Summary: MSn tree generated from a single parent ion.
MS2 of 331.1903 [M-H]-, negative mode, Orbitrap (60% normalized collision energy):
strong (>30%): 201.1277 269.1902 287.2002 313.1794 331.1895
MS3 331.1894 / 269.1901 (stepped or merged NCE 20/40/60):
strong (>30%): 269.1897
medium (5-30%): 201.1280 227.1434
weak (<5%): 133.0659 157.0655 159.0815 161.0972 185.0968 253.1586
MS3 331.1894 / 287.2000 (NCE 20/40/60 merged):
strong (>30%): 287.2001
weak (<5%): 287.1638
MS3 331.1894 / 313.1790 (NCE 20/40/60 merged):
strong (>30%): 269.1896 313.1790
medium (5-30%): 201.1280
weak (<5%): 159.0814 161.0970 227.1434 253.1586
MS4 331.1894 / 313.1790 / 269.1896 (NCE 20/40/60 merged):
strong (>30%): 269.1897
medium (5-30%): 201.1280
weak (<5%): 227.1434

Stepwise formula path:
C20H27O4-, minus CH2O3 gives C19H25O-
C20H27O4-, minus CO2 gives C19H27O2-
C20H27O4-, minus H2O gives C20H25O3-, minus CO2 gives C19H25O-
Formula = C20H28O4
Class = Lipids and lipid-like molecules > Prenol lipids > Diterpenoids
Name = Gibberellin A12
Smiles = OC(=O)C1C2C(C)(C(=O)O)CCCC2(C)C2CCC3CC12CC3=C
